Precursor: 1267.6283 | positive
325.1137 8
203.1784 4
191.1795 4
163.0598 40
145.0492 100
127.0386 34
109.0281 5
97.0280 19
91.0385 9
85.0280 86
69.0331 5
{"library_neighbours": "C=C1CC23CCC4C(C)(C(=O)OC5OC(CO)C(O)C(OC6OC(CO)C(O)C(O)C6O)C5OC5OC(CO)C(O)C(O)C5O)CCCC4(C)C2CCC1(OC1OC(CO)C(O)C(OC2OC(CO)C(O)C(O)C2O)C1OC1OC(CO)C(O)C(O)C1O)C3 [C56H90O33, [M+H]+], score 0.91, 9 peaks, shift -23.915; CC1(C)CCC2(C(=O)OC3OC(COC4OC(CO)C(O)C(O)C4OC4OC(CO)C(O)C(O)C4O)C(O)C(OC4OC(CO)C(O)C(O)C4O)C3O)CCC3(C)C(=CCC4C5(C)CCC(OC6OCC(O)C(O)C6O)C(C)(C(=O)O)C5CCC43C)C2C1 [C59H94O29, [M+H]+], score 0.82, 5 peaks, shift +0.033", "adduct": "[M+H]+", "formula": "C60H98O28", "fragments": "163.0598 C6H11O5+; 145.0492 C6H9O4+; 85.0280 C4H5O2+", "rdbe": "12", "np_class": "Terpenoids / Triterpenoids", "groups": "ester, alcohol, glycoside", "smiles": "CC1(C)CCC2(C(=O)OC3OC(CO)C(O)C(O)C3O)CCC3(C)C(=CCC4C5(C)CCC(OC6OC(CO)C(O)C(OC7OC(CO)C(O)C(OC8OC(CO)C(O)C(O)C8O)C7O)C6OC6OC(CO)C(O)C(O)C6O)C(C)(C)C5CCC43C)C2C1", "name": "Congmunoside X", "main_genus": "Aralia", "instrument": "Orbitrap ID-X", "collision_energy": "30% (normalized)"}
